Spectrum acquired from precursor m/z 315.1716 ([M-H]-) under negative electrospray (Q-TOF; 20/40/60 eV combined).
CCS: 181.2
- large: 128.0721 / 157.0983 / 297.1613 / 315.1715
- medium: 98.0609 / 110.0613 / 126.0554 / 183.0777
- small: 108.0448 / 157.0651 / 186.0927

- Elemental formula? C18H24N2O3
- Identify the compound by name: 4-{[2-(2,3-dihydro-1H-inden-5-yl)acetamido]methyl}oxane-4-carboxamide
- Structure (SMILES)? NC(=O)C1(CNC(=O)Cc2ccc3c(c2)CCC3)CCOCC1
